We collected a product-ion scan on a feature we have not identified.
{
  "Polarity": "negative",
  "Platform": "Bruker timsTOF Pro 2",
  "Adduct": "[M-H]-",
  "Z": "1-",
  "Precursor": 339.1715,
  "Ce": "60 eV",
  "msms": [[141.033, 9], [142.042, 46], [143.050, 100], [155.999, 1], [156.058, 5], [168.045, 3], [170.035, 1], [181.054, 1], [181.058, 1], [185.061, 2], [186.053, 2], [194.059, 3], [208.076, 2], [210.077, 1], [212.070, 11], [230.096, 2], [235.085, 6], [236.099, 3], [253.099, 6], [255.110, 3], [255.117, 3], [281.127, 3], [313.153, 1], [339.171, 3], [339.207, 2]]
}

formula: C20H24N2O3
smiles: O=C(c1ccc2ccccc2c1O)N1CCN(C2CCOCC2)CC1
